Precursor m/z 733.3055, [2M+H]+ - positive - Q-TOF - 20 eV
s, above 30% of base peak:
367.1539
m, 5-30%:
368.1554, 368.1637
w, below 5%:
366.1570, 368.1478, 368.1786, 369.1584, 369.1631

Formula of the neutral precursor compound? C15H22N6O3S. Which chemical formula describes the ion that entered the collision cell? C30H45N12O6S2+.
